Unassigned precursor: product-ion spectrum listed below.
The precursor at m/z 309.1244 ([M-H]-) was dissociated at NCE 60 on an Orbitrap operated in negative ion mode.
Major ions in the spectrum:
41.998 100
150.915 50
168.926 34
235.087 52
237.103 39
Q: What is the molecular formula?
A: C18H18N2O3
Q: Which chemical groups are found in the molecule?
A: ester; lactam; benzene ring
Q: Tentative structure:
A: CCOC(=O)c1c(C)[nH]c(C=C2C(=O)Nc3ccccc32)c1C
Q: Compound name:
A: VEGF Receptor 2 Kinase Inhibitor I
